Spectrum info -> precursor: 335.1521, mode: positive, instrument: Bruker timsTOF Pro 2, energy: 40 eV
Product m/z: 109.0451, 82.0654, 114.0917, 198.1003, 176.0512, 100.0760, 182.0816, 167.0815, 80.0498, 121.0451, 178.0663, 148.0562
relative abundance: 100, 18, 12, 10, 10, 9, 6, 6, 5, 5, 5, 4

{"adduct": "[M+H]+", "formula": "C16H19FN4O3", "precursor_ion": "C16H20FN4O3+", "diagnostic_ions": "109.0451 = fluorobenzyl", "smiles": "COC1CC(CO)N(C(=O)c2cn(Cc3cccc(F)c3)nn2)C1"}
